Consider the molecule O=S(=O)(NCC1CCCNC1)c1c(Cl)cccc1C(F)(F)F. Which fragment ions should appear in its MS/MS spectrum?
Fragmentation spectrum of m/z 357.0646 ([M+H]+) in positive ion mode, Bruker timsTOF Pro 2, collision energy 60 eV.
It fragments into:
80.0492 10 C5H6N+
81.0573 4 C5H7N+
82.0653 100 C5H8N+
83.0730 4 C5H9N+
84.0814 9 C5H10N+
96.0822 7 C6H10N+
97.0915 3
97.0992 4
98.0963 7 C6H12N+
175.9832 16
178.9881 48
242.9508 7 C7H3ClF3O2S+
CCS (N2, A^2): 169.0
